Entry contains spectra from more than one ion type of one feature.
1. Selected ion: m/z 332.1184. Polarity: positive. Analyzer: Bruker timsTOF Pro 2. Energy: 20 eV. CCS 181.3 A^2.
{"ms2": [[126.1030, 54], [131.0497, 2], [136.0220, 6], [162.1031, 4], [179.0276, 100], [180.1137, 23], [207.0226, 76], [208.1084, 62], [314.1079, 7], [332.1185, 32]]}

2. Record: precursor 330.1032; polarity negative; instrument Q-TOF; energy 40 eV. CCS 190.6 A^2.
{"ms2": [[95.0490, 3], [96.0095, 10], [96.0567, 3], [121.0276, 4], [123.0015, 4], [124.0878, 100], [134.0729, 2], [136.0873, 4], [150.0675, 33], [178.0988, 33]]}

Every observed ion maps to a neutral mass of 331.1111 from 332.1184 as [M+H]+, 331.1105 from 330.1032 as [M-H]-.
Which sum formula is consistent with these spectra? C15H17N5O2S
For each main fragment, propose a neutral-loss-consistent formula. from the [M-H]- precursor, 178.0988 C9H12N3O-, 150.0675 C7H8N3O-, 136.0873 C7H10N3-, 124.0878 C6H10N3-, 123.0015 C5H3N2S-
Enter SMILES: CCCc1cc(NC(=O)CCc2nc(-c3ccsc3)no2)n[nH]1
